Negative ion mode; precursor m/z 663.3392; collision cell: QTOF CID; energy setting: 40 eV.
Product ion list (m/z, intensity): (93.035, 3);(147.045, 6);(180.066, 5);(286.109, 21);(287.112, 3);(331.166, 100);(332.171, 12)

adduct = [2M-H]-
neutral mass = 332.1736
formula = C18H24N2O4
groups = amide, phenol, benzene ring, pyrrolidine
smiles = CN(C)C(=O)C1CC2OCCC2N1C(=O)CCc1ccccc1O
